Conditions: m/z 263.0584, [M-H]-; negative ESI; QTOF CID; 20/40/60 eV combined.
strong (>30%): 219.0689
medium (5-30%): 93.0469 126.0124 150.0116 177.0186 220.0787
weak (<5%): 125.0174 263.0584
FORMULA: C13H13ClN2O2
RDBE: 8
SMILES: CC(C)c1c(C(=O)O)cnn1-c1cccc(Cl)c1
